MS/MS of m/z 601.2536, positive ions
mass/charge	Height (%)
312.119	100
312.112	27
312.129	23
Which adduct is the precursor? [2M+Na]+
Neutral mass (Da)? 289.1314
Deduce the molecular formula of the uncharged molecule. C16H19NO4
What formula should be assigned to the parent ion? C32H38N2NaO8+
Which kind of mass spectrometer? Bruker timsTOF Pro 2
Collision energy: 60 eV
Collision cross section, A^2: 234.2
